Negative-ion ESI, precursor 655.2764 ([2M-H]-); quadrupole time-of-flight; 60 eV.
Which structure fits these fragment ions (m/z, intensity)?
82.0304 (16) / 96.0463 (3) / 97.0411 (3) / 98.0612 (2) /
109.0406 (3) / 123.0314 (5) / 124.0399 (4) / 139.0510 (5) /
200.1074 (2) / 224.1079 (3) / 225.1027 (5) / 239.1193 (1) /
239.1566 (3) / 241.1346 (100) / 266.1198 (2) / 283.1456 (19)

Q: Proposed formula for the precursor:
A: C36H39N4O8-
Q: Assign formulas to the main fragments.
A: 283.1456 C17H19N2O2-, 241.1346 C15H17N2O-, 82.0304 C4H4NO-
Q: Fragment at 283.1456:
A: C17H19N2O2-
Q: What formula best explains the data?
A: C18H20N2O4
Q: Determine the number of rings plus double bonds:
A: 10
Q: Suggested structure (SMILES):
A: Cc1cc(CC(=O)N2CCC(C(=O)O)(c3ccccc3)CC2)no1
